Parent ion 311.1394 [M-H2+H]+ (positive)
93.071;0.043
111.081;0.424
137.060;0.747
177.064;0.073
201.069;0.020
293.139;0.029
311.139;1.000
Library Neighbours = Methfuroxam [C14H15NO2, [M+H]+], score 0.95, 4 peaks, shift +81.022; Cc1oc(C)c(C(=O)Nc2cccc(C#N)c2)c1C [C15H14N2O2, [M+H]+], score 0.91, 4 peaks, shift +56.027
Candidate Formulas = C18H20N2O3 (+1.2 ppm), C8H21FN8O2S (-4.6 ppm), C17H25ClO3 (-4.6 ppm), C9H25N6O2PS (-6.3 ppm); 37 CHNOPSFCl formulas within 10 ppm
Formula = C18H20N2O3
Groups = amide; benzene ring; furan
Smiles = CC(=O)N1CCc2cc(NC(=O)c3c(C)oc(C)c3C)ccc21
Instrument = Bruker timsTOF Pro 2
Collision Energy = 20 eV
Ccs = 176.4
